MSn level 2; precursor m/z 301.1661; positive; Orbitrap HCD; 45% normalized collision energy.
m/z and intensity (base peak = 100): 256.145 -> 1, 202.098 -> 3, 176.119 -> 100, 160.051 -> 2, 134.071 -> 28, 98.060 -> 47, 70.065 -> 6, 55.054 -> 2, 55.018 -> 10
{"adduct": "[M+H]+", "formula": "C16H20N4O2", "smiles": "CCCn1c(NC(=O)C2CCCC(=O)N2)nc2ccccc21"}
